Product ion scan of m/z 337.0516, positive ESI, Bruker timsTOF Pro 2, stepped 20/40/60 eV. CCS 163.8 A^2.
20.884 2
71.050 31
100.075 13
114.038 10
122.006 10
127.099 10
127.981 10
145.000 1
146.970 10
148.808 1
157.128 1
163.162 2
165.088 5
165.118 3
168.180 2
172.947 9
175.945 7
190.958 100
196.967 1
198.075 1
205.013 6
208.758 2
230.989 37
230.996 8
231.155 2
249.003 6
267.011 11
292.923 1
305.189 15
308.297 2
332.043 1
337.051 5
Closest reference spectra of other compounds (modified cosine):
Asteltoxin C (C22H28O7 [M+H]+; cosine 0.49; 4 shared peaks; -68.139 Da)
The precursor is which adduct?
[M+H]+
Which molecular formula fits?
C11H16N2O6S2
Identify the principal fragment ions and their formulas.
267.011 C7H11N2O5S2+; 230.989 C7H7N2O3S2+; 190.958 C4H3N2O3S2+; 146.970 C3H3N2OS2+; 127.981 C4H2NO2S+; 127.099 C7H13NO+; 100.075 C5H10NO+; 71.050 C4H7O+
If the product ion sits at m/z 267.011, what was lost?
C4H6O
Detected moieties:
carboxylic acid; sulfonamide
SMILES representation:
CC(COC1CCOC1)NS(=O)(=O)c1csnc1C(=O)O
